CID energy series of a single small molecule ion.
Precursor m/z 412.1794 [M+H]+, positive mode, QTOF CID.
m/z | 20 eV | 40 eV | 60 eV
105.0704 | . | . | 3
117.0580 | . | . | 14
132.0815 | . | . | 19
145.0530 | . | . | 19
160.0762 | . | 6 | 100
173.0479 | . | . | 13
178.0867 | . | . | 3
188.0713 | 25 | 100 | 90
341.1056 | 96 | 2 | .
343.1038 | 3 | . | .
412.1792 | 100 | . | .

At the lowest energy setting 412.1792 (C23H27ClN3O2+) is the base peak; at the highest, 160.0762 (C10H10NO+) is.
1. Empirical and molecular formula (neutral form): C23H26ClN3O2
2. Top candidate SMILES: CC1(C)C(=O)Nc2cc(C(=O)NCC(c3ccccc3Cl)N3CCCC3)ccc21
